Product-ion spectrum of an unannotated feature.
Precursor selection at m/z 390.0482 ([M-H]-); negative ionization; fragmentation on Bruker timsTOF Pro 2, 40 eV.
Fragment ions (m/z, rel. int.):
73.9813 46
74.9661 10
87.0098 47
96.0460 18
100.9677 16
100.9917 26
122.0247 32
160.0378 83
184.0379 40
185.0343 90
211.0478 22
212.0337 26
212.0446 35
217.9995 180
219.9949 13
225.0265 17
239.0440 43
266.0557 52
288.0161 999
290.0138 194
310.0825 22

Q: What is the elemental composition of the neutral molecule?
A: C15H13ClF3N3O4
Q: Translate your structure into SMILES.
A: CC(O)(CNc1cnn(-c2cccc(C(F)(F)F)c2)c(=O)c1Cl)C(=O)O
